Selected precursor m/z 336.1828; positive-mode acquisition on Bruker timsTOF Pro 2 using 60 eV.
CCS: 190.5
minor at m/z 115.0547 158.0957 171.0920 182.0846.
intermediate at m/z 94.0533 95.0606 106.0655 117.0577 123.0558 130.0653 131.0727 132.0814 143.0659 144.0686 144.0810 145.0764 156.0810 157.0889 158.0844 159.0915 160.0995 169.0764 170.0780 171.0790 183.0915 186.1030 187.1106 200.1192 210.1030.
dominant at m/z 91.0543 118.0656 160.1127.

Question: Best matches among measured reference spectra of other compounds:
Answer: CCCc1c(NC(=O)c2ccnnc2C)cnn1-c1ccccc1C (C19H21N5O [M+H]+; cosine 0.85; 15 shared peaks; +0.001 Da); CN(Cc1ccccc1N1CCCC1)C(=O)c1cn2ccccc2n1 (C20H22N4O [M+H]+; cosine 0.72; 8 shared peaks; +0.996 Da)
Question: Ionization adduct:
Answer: [M+H]+
Question: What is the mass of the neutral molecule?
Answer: 335.1746
Question: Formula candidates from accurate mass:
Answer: C17H26N3O2P (-2.2 ppm), C19H21N5O (+2.7 ppm), C19H29NS2 (+4.1 ppm), C14H27FN3O3P (-5.6 ppm), C12H26N5O4P (+9.8 ppm); 26 CHNOPSFCl formulas within 10 ppm
Question: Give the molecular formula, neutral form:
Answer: C19H21N5O
Question: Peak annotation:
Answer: 183.0915 C12H11N2+, 159.0915 C10H11N2+, 95.0606 C5H7N2+, 94.0533 C5H6N2+, 91.0543 C7H7+
Question: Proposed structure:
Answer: CCCc1c(NC(=O)c2cnnc(C)c2)cnn1-c1ccc(C)cc1
